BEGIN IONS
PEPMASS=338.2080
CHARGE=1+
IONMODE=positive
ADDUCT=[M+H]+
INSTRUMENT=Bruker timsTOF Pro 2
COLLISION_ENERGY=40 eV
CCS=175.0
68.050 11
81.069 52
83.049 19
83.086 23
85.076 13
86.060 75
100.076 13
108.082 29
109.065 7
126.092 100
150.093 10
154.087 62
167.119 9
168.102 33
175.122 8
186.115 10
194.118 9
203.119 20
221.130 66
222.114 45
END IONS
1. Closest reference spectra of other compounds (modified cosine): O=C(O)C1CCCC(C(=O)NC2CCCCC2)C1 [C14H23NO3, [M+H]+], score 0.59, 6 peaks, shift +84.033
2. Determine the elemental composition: C17H27N3O4
3. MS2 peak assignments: 221.130 C12H17N2O2+, 154.087 C8H12NO2+, 126.092 C7H12NO+, 86.060 C4H8NO+, 81.069 C6H9+
4. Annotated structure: NC(=O)C1CCCC(C(=O)NCC2(O)CN(C(=O)C3CCC3)C2)C1
